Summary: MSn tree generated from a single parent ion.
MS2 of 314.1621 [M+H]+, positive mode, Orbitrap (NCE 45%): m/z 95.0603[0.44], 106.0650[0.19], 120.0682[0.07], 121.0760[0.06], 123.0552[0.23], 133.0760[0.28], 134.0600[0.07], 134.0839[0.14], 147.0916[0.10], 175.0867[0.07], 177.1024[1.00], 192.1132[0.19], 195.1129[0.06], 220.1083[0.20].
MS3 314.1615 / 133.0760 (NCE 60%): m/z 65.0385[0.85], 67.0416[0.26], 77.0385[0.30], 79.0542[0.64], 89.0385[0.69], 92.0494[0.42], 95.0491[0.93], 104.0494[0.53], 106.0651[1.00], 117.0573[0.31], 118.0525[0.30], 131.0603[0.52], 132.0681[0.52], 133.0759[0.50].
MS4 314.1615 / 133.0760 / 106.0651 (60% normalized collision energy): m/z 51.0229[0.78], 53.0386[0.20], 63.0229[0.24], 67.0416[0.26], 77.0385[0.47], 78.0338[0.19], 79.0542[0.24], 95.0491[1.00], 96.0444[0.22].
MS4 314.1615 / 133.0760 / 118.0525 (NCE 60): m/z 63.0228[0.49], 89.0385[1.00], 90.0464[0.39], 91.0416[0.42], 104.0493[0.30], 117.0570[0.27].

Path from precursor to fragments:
C16H20N5O2+, minus C8H11N3O2 gives C8H9N2+, minus CHN gives C7H8N+
C16H20N5O2+, minus C8H11N3O2 gives C8H9N2+, minus CH3 gives C7H6N2+
Formula: C16H19N5O2
Smiles: Cc1cc(C(=O)NCc2cccc(N3CCOCC3)n2)cnn1
